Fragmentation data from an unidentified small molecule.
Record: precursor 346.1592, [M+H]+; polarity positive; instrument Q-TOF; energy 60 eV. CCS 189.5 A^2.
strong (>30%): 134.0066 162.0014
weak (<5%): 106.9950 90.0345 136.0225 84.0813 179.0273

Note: [M+H]+ assumed; M = 346.1592 - 1.0073 = 345.1519 Da.
Of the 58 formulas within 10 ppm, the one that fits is C18H23N3O2S (+2.4 ppm, RDBE 9).
Key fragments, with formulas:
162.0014 C8H4NOS+, loss of C10H20N2O
134.0066 C7H4NS+, loss of C11H20N2O2
90.0345 C6H4N+, loss of C12H20N2O2S
Annotation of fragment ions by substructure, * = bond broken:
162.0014 *C(=O)c1ccc2ncsc2c1
134.0066 *c1ccc2ncsc2c1
Hence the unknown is CC(C)CC(=O)N1CCC(NC(=O)c2ccc3ncsc3c2)CC1, corresponding to C18H23N3O2S.
